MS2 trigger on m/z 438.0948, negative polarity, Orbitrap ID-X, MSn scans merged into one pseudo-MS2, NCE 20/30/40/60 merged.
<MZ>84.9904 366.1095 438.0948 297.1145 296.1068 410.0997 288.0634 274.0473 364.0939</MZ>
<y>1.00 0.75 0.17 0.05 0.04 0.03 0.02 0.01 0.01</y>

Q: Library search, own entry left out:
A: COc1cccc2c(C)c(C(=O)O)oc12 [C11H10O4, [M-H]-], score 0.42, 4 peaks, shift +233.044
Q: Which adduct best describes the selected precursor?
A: [M-H]-
Q: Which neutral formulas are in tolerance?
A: C15H15F6N7S (+1.6 ppm), C22H18F5NOS (-1.9 ppm), C24H16F3NO4 (-2.4 ppm), C15H19F2N3O10 (-4.0 ppm); 127 CHNOPSFCl formulas within 5 ppm
Q: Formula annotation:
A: C24H16F3NO4
Q: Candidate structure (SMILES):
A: O=C(O)C(=O)c1cn(Cc2ccccc2)c2ccc(-c3ccc(OC(F)(F)F)cc3)cc12
Q: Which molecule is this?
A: Tiplaxtinin
